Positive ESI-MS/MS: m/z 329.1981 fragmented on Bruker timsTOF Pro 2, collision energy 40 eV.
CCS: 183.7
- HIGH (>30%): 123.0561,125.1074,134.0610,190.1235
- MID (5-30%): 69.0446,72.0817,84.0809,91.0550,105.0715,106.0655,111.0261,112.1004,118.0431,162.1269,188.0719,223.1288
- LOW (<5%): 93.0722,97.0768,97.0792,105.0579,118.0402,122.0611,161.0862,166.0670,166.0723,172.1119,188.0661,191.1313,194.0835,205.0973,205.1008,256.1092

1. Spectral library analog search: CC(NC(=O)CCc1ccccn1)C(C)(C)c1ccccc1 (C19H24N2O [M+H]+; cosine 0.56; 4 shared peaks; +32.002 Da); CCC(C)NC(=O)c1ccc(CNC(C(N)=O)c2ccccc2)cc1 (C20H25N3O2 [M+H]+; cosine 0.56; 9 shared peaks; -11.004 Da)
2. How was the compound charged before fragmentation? [M+H]+
3. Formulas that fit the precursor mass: C15H25FN4O3 (-0.7 ppm), C18H24N4O2 (+2.7 ppm), C12H26F2N4O4 (-4.2 ppm), C13H24F4N4O (+6.7 ppm), C11H21FN10O (+7.4 ppm); 29 CHNOPSFCl formulas within 10 ppm
4. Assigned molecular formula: C18H24N4O2
5. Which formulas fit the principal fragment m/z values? 190.1235 C12H16NO+; 134.0610 C8H8NO+; 123.0561 C6H7N2O+; 106.0655 C7H8N+; 84.0809 C5H10N+
6. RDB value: 9
7. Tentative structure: CCC(C)NC(=O)c1ccc(CNC(=O)CCn2cccn2)cc1
